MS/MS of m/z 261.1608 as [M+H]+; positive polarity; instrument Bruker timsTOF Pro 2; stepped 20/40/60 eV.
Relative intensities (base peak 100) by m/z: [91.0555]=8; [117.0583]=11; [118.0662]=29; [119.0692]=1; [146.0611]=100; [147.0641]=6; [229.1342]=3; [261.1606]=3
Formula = C15H20N2O2
Smiles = COCC1CCCN1C(=O)c1ccc2c(c1)CCN2
Name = 5-[2-(methoxymethyl)pyrrolidine-1-carbonyl]-2,3-dihydro-1H-indole
